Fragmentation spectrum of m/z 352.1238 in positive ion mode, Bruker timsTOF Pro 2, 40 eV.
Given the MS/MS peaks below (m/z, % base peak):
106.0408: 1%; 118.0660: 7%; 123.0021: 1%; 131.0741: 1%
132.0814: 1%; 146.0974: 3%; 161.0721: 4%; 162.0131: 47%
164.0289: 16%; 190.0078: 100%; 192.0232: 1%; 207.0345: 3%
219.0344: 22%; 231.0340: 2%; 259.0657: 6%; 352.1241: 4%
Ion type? [M+H]+. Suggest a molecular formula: C18H17N5OS. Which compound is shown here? N-phenyl-1-[2-(pyrimidin-2-yl)-1,3-thiazole-5-carbonyl]pyrrolidin-3-amine. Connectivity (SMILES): O=C(c1cnc(-c2ncccn2)s1)N1CCC(Nc2ccccc2)C1.
